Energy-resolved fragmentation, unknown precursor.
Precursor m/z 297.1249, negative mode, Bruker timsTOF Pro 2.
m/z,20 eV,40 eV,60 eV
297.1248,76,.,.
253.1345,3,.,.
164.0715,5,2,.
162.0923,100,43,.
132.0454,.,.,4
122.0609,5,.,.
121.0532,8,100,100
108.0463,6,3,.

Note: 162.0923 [C10H12NO-] is the top peak at low CE, replaced by 121.0532 [C7H7NO-] once the energy is high.
ADDUCT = [M-H]-
FRAGMENTS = 162.0923 C10H12NO-, 121.0532 C7H7NO-
FORMULA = C17H18N2O3
SMILES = Cc1ccc2c(c1)N(C(=O)c1c[nH]c(C)cc1=O)CC(C)O2
